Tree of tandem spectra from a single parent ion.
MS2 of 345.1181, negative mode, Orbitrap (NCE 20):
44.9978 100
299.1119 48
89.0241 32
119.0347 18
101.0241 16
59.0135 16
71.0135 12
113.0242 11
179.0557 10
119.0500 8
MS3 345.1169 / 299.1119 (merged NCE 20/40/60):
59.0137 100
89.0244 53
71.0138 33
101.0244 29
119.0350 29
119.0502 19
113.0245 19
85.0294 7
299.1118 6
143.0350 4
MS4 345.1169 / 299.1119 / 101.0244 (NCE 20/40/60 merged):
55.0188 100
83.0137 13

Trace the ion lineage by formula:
C15H21O9-, minus CH2O2 gives C14H19O7-, minus C10H14O4 gives C4H5O3-
1. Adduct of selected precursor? [M+HCOO]-
2. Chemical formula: C14H20O7
3. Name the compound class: Carbohydrates and carbohydrate conjugates
4. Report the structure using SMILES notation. OCC1OC(OCCc2ccc(O)cc2)C(O)C(O)C1O
5. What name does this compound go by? Salidroside
6. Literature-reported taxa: Rhodiola rosea, Rhodiola sachalinensis, among others
